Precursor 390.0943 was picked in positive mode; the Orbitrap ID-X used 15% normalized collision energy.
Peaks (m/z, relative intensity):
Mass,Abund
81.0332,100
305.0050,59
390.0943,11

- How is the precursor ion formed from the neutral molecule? [M+H]+
- Candidate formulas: C10H21ClFN7O2S2 (-0.1 ppm), C11H21Cl2N5O6 (+0.3 ppm), C18H19N3O3S2 (+0.6 ppm); 80 CHNOPSFCl formulas within 5 ppm
- Top-ranked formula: C18H19N3O3S2
- What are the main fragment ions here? 305.0050 C13H9N2O3S2+, 81.0332 C5H5O+
- In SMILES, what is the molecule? C1CCCC1NC(=O)CSc1nc2ccsc2c(=O)n1Cc1ccco1
